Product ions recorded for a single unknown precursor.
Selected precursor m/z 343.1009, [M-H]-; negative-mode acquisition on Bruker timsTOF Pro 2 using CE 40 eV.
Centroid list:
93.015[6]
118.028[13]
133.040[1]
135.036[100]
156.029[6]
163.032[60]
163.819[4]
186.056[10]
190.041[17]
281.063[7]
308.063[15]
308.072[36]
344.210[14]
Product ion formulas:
308.072 C16H9FN4O2-; 281.063 C15H7F2N4-; 156.029 C7H4F2NO-; 118.028 C7H4NO-; 93.015 C6H2F-
Write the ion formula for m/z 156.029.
C7H4F2NO-
State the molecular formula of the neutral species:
C17H14F2N4O2
Give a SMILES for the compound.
COc1ccc(-c2nc(CNC(=O)c3ccc(F)cc3F)n[nH]2)cc1
